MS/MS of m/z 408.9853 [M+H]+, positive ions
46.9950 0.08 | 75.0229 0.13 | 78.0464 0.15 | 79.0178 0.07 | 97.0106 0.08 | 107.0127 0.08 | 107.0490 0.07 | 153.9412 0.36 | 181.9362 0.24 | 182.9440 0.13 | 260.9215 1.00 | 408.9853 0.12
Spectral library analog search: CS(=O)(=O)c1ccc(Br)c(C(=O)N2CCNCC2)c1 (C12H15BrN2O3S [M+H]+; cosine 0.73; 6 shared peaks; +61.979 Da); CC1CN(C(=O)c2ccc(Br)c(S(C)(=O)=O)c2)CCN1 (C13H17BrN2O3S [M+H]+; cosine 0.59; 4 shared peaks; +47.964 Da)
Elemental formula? C16H13BrN2O4S
Determine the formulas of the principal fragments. 260.9215 C8H6BrO3S+, 181.9362 C7H3BrO+, 153.9412 C6H3Br+
Please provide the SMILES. CS(=O)(=O)c1ccc(Br)c(C(=O)Nc2ccc3c(c2)C(=O)NC3)c1
Which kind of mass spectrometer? Orbitrap ID-X, MSn scans merged into one pseudo-MS2
CE: NCE 20/40/45/60 merged
